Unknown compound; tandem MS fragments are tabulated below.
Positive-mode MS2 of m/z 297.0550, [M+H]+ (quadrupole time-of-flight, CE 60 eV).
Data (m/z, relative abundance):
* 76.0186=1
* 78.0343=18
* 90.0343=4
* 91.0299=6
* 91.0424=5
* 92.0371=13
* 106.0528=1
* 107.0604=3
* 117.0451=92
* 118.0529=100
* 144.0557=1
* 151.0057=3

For [M+H]+ the neutral molecule weighs 297.0550 - 1.0073 = 296.0477.
Of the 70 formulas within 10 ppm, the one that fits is C15H9ClN4O (+4.2 ppm, RDBE 13).
Given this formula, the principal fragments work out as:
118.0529 C7H6N2+, loss of C8H4ClN2O
117.0451 C7H5N2+, loss of C8H5ClN2O
91.0424 C6H5N+, loss of C9H5ClN3O
90.0343 C6H4N+, loss of C9H6ClN3O
Putative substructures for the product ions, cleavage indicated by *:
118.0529 *c1ccc2nccn2c1
117.0451 *c1ccc2nccn2c1
The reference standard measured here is N-(4-chloro-3-cyanophenyl)imidazo[1,2-a]pyridine-6-carboxamide, C15H9ClN4O, N#Cc1cc(NC(=O)c2ccc3nccn3c2)ccc1Cl.
